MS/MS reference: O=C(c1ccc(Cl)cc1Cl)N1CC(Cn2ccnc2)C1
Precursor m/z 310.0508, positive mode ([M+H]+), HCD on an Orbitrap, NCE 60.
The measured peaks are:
MAJOR [>30%] at m/z 172.955.
MODERATE [5-30%] at m/z 69.044 109.075.
MINOR [<5%] at m/z 81.044 121.075 162.970.
